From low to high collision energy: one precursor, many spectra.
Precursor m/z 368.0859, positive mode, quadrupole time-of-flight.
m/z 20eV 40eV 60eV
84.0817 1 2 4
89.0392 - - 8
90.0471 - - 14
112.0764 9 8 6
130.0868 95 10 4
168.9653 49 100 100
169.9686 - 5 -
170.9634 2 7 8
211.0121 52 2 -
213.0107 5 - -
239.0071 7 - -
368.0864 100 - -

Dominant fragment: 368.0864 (C17H23BrNO3+) at low energy, 168.9653 (C7H6Br+) at high energy.
ADDUCT	[M+H]+
FORMULA	C17H22BrNO3
SMILES	CCC(Cc1ccccc1Br)C(=O)N1CCC(C(=O)O)CC1
